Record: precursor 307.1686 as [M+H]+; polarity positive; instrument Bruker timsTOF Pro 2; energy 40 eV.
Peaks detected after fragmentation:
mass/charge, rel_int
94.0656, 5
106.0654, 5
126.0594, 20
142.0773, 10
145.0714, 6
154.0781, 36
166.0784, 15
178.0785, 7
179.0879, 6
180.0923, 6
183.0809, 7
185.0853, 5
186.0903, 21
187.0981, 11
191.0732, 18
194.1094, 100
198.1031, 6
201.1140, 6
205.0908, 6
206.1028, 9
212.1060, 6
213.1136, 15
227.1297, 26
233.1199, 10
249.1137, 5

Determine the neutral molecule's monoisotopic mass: 306.1604
Give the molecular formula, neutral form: C14H19FN6O
For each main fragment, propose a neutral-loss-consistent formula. 194.1094 C10H13FN3+, 154.0781 C7H9FN3+, 126.0594 C6H7FN2+
Which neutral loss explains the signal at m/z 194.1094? C4H7N3O
Molecular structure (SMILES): COC1CN(c2nc(C)nc(C)c2F)CC1c1cn(C)nn1
Name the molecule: 5-fluoro-4-[(3S,4S)-3-methoxy-4-(1-methyl-1H-1,2,3-triazol-4-yl)pyrrolidin-1-yl]-2,6-dimethylpyrimidine
